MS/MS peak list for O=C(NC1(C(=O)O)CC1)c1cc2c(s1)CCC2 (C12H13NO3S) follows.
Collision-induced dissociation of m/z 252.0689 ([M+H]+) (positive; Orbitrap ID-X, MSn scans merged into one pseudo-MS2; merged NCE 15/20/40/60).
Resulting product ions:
44.9794 (10)
70.9949 (7)
77.0385 (7)
79.0541 (26)
82.9950 (2) = C4H3S+
94.9950 (2) = C5H3S+
95.0491 (12)
123.0263 (8) = C7H7S+
151.0212 (100) = C8H7OS+
252.0691 (3) = C12H14NO3S+
